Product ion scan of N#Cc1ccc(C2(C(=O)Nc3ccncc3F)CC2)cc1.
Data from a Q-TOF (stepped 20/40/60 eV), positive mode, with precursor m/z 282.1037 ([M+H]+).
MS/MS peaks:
strong (>30%): 115.0551 116.0512 140.0503 142.0661 282.1041 [C16H13FN3O+]
medium (5-30%): 89.0389 113.0517 [C5H6FN2+] 114.0358 125.0518 [C6H6FN2+] 170.0610 [C11H8NO+]
weak (<5%): 97.0329 [C5H4FN+] 254.1081 [C15H13FN3+]
CCS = 169.3
